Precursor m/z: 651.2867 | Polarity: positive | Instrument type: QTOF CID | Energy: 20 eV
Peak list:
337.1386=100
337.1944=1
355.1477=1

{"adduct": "[2M+Na]+", "neutral_mass": "314.1491", "formula": "C15H18N6O2"}
